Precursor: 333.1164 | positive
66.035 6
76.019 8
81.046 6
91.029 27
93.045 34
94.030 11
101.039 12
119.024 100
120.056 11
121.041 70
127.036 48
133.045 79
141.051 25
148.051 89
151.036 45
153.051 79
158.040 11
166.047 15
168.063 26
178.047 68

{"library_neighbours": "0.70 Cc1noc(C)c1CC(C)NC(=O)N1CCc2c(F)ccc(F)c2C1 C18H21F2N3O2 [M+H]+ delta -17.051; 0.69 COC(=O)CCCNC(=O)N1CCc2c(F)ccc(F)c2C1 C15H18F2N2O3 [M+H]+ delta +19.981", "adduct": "[M+H]+", "formula": "C16H14F2N4O2", "fragments": "153.051 C9H7F2+; 133.045 C9H6F+; 119.024 C6H3N2O+", "smiles": "NC(=O)c1ccc(NC(=O)N2CCc3c(F)cc(F)cc3C2)cn1", "name": "N-(6-carbamoylpyridin-3-yl)-5,7-difluoro-1,2,3,4-tetrahydroisoquinoline-2-carboxamide", "instrument": "Bruker timsTOF Pro 2", "collision_energy": "60 eV", "ccs": "183.2"}
